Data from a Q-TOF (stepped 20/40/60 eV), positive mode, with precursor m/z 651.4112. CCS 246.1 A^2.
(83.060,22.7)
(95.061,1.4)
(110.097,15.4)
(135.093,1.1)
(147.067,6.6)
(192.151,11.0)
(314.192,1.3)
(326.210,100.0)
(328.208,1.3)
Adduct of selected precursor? [2M+H]+. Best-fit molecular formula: C17H23N7. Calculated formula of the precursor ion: C34H47N14+. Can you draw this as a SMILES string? CN(CC1CCCN(C)C1c1cncn1C)c1cnc(C#N)cn1.
